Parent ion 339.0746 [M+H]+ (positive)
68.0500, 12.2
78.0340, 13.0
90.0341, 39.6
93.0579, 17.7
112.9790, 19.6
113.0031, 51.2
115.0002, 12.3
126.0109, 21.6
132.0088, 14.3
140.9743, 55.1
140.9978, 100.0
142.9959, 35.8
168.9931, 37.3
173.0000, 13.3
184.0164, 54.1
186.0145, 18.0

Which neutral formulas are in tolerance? C11H11ClF4N6 (+1.0 ppm), C15H15ClN2O5 (+1.1 ppm), C8H17F2N2O8P (-5.1 ppm); 109 CHNOPSFCl formulas within 10 ppm
Molecular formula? C15H15ClN2O5
Main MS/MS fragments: 184.0164 C8H7ClNO2+, 140.9743 C6H2ClO2+, 126.0109 C6H5ClN+, 93.0579 C6H7N+, 90.0341 C6H4N+
What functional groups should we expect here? carboxylic acid, amide, methoxy, benzene ring, aryl chloride
Deduced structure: COc1cc(NC(=O)Cc2c(C)noc2C)c(Cl)cc1C(=O)O
Any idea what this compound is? 5-chloro-4-[2-(3,5-dimethyl-1,2-oxazol-4-yl)acetamido]-2-methoxybenzoic acid
Which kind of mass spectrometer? Bruker timsTOF Pro 2
Energy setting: 60 eV
Collision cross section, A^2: 185.5
